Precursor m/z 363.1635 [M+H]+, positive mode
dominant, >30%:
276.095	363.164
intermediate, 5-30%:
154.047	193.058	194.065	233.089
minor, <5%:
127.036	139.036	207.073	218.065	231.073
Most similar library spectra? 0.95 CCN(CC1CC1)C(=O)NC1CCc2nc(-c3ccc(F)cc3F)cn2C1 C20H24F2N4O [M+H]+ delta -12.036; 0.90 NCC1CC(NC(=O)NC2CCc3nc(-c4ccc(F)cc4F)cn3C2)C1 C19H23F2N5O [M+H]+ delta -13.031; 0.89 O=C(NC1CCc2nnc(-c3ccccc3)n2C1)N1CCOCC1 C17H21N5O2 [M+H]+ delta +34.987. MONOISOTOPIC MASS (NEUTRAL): 362.1554. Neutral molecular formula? C18H20F2N4O2. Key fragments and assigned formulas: 276.095 C14H12F2N3O+; 233.089 C13H11F2N2+; 207.073 C11H9F2N2+; 194.065 C10H8F2N2+; 193.058 C10H7F2N2+. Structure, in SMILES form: n1c(-c2ccc(F)cc2F)cn2c1CCC(NC(=O)N1CCOCC1)C2. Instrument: Bruker timsTOF Pro 2. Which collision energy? stepped 20/40/60 eV. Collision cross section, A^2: 188.2.
